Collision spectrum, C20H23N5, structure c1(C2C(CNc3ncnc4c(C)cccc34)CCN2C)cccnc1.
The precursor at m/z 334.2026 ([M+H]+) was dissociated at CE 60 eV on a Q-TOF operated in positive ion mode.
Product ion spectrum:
	(80.0507, 7)
	(89.0398, 7)
	(91.0556, 10)
	(92.0504, 6)
	(96.0819, 17)
	(115.0551, 9)
	(116.0509, 32)
	(117.0583, 82)
	(120.0816, 32)
	(130.0660, 76)
	(132.0819, 27)
	(142.0532, 5)
	(143.0617, 64)
	(145.0771, 78)
	(157.0642, 100)
	(159.0924, 9)
	(171.0819, 9)
	(172.0881, 90)
	(173.1080, 19)
Collision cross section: 178.7
